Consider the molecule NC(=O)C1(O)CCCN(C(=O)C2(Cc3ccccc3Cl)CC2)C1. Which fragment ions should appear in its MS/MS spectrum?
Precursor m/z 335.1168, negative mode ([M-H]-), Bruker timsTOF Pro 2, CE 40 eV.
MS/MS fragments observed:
big peaks (> 30 %): 191.0273 [C11H8ClO-],178.0875 [C10H12NO2-],143.0828 [C6H11N2O2-],125.0720 [C6H9N2O-]
mid-size peaks (5–30 %): 163.0637,163.0333 [C10H8Cl-],149.0492,107.0619 [C6H7N2-],98.0613 [C5H8NO-],96.0450 [C5H6NO-]
small peaks (≤ 5 %): 150.0554
